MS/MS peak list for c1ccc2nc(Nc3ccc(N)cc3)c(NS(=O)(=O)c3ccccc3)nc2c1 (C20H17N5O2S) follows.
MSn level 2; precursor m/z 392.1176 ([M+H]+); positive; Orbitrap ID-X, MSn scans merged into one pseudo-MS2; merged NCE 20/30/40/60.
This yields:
m 5-30%: [392.1178 [C20H18N5O2S+] 233.0821 [C14H9N4+] 133.0634 144.0556 [C8H6N3+] 249.1008 234.0899 108.0681 [C6H8N2+] 107.0604 [C6H7N2+] 206.0713 80.0494]
s above 30% of base peak: [250.1084 [C14H12N5+] 251.1163]
